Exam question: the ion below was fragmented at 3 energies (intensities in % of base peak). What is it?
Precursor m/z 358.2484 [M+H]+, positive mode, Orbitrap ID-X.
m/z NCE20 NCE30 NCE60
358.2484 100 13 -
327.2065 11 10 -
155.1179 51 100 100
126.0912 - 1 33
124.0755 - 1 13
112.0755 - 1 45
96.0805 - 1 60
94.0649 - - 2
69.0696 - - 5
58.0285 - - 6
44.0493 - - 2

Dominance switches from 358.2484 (C21H32N3O2+) to 155.1179 (C8H15N2O+) across the collision energy range.
Q: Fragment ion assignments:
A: 327.2065 C20H27N2O2+; 155.1179 C8H15N2O+; 126.0912 C7H12NO+; 124.0755 C7H10NO+; 112.0755 C6H10NO+; 96.0805 C6H10N+
Q: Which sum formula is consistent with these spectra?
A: C21H31N3O2
Q: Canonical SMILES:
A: CNC(=O)C1CCN(CC(=O)N2CCC(Cc3ccccc3)CC2)CC1
